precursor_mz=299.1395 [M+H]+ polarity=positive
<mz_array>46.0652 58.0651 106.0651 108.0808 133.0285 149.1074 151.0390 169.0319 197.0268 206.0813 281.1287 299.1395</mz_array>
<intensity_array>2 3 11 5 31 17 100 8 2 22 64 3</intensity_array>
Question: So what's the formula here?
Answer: C17H18N2O3
Question: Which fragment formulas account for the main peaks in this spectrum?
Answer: 281.1287 C17H17N2O2+, 206.0813 C11H12NO3+, 151.0390 C8H7O3+, 149.1074 C9H13N2+, 133.0285 C8H5O2+, 108.0808 C7H10N+, 106.0651 C7H8N+, 58.0651 C3H8N+
Question: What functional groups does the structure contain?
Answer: carboxylic acid, tertiary amine, benzene ring, pyridine
Question: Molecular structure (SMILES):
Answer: C1c2cccc(C(=O)O)c2OCCN1CCc1cccnc1
Question: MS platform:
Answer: Orbitrap ID-X
Question: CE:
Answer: 30% (normalized)
